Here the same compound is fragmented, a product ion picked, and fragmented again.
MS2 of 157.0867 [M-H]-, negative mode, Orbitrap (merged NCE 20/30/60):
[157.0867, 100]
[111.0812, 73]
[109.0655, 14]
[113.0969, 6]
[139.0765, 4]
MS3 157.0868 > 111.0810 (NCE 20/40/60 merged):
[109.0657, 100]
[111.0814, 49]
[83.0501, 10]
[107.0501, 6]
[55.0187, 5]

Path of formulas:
C8H13O3- -(CH2O2)-> C7H11O-
Formula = C8H14O3
Smiles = C(C(=O)O)C1CCCCC1O
